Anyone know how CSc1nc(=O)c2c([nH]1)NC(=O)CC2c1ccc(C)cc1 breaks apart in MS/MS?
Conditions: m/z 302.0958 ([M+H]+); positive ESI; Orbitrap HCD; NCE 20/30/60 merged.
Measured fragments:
x = [74.0057, 94.0285, 109.0394, 112.0391, 119.0238, 120.0078, 134.0347, 137.0345, 162.0297, 167.0275, 182.0383, 210.0332, 302.0961];
relInt = [5, 14, 5, 4, 2, 21, 4, 10, 26, 4, 4, 100, 9];
